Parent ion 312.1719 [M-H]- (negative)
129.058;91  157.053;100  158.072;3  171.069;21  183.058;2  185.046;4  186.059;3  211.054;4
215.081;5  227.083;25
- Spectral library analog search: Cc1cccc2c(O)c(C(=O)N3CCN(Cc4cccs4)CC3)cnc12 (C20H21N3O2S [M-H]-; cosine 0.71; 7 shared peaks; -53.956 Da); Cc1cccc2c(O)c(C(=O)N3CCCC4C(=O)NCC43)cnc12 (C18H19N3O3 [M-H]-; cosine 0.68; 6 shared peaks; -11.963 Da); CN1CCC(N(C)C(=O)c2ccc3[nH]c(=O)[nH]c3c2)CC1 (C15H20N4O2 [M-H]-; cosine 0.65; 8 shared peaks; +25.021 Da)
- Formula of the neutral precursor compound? C18H23N3O2
- Annotated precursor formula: C18H22N3O2-
- Can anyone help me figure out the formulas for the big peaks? 227.083 C13H11N2O2-, 215.081 C12H11N2O2-, 185.046 C11H7NO2-, 171.069 C11H9NO-, 157.053 C10H7NO-, 129.058 C9H7N-
- Give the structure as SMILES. Cc1cccc2c(O)c(C(=O)N(C)CC3CCCN3C)cnc12
- Which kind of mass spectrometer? Bruker timsTOF Pro 2
- Energy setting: 60 eV
- CCS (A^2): 179.5
